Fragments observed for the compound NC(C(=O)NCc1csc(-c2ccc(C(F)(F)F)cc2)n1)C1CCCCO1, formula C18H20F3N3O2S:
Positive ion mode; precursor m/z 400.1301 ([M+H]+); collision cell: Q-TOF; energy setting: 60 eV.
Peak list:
abundant (>30%)	97.065; 242.025
less abundant (5-30%)	69.071; 70.996; 77.039; 79.055; 114.092; 172.037
low abundance (<5%)	67.055
